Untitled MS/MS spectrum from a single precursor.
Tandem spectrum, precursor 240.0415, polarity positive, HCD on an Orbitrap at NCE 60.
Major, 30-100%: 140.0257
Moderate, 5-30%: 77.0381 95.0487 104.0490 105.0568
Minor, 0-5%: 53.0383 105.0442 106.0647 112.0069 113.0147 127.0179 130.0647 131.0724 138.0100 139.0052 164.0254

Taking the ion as [M+H]+, the neutral mass is 240.0415 - 1.0073 = 239.0342 Da.
Mass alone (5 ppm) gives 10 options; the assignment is C11H10ClNO3, error -2.9 ppm, RDBE 7.
The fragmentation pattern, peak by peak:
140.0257 C7H7ClN+, loss of C4H4O3
138.0100 C7H5ClN+, loss of C4H6O3
130.0647 C9H8N+, loss of C2H3ClO3
105.0568 C7H7N+, loss of C4H4ClO3
104.0490 C7H6N+, loss of C4H5ClO3
77.0381 C6H5+, loss of C5H6ClNO3; phenyl
Spectrum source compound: O=C(O)C1CC(=O)N(c2ccccc2Cl)C1, C11H10ClNO3.
